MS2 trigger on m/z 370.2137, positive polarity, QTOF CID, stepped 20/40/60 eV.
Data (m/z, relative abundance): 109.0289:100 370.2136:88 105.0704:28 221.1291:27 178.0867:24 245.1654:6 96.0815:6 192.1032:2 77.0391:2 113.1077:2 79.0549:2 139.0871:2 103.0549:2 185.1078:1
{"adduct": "[M+H]+", "formula": "C21H27N3O3", "smiles": "Cc1ccccc1CNC(=O)CN1CCC(NC(=O)c2ccoc2C)CC1"}
